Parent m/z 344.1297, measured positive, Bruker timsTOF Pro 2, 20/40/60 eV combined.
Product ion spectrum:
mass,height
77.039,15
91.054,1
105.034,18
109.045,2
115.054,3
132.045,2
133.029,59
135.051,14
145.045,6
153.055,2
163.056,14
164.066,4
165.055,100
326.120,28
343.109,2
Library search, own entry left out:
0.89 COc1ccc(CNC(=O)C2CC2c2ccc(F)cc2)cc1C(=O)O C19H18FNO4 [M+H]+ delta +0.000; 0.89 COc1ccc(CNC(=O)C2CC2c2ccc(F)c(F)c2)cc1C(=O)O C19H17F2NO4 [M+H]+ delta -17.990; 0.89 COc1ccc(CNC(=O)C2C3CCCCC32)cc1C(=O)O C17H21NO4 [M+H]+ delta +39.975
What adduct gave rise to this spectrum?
[M+H]+
Neutral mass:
343.1220
Formulas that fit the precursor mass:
C19H18FNO4 (+1.3 ppm), C12H26NO6PS (+1.7 ppm), C19H19ClFN3 (-8.0 ppm), C8H19F5N5O2P (+8.1 ppm); 65 CHNOPSFCl formulas within 10 ppm
What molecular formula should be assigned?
C19H18FNO4
Identify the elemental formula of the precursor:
C19H19FNO4+
Top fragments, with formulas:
326.120 C19H17FNO3+; 133.029 C8H5O2+; 105.034 C7H5O+
Name:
5-({[2-(3-fluorophenyl)cyclopropyl]formamido}methyl)-2-methoxybenzoic acid
Structure, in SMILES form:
COc1ccc(CNC(=O)C2CC2c2cccc(F)c2)cc1C(=O)O
